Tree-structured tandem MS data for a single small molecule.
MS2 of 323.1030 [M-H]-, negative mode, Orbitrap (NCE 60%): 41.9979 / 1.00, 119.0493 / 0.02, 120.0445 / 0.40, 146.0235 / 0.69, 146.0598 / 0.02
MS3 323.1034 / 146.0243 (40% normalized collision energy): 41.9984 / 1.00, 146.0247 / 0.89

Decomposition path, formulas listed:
C18H15N2O4-, minus C10H11NO2 gives C8H4NO2-
Deduce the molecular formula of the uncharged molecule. C18H16N2O4
Structure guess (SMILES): O=C1c2ccccc2C(O)N1CCN1C(=O)c2ccccc2C1O
